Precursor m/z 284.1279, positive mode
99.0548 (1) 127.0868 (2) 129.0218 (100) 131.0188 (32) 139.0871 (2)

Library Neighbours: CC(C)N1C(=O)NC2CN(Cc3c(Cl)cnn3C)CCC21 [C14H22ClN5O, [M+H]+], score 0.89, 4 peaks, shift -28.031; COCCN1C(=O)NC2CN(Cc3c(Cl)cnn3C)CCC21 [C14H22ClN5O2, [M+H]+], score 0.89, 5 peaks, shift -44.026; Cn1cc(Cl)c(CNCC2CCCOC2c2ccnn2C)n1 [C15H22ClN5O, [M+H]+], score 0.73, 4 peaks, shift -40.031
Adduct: [M+H]+
Neutral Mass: 283.1200
Candidate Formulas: C12H18ClN5O (+2.2 ppm), C12H17F4NO2 (+3.8 ppm), C12H26ClNS2 (+3.9 ppm), C9H22ClN5OS (-9.7 ppm); 27 CHNOPSFCl formulas within 10 ppm
Formula: C12H18ClN5O
Groups: tertiary amine, urea, piperidine, pyrazole, aryl chloride
Smiles: CN1C(=O)NC2CN(Cc3c(Cl)cnn3C)CCC21
Instrument: Bruker timsTOF Pro 2
Collision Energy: 40 eV
Ccs: 161.4
